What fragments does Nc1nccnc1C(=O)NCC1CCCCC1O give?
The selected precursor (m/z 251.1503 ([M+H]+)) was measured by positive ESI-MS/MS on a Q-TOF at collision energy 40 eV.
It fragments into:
MINOR (up to 5%) | 67.0301; 93.0708; 151.0627
MODERATE (5 to 30%) | 95.0862; 96.0559; 122.0357
MAJOR (over 30%) | 94.0406
